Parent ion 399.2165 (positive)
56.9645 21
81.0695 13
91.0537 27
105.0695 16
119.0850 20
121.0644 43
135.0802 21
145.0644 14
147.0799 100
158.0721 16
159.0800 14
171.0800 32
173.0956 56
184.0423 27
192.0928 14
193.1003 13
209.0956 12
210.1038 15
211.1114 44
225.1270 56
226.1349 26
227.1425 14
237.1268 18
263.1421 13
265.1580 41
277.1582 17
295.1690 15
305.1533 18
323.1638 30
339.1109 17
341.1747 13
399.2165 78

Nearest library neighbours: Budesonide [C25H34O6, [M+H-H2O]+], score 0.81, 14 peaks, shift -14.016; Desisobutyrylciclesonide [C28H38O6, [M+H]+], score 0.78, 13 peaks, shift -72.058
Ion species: [M+H-H2O]+
Possible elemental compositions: C24H32O6 (-0.2 ppm), C22H34F2O3S (+0.3 ppm), C19H39Cl2FN2S (+0.7 ppm), C14H33FN6O5S (-4.6 ppm); 46 CHNOPSFCl formulas within 5 ppm
Formula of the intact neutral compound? C24H32O6
What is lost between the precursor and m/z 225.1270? C8H14O4
Functional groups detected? ketone, alcohol, steroid-type tetracycle
Assigned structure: CC1(C)OC2CC3C4CCC5=CC(=O)C=CC5(C)C4C(O)CC3(C)C2(C(=O)CO)O1
Give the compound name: Desonide
MS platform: Orbitrap ID-X
Collision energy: merged NCE 20/30/60
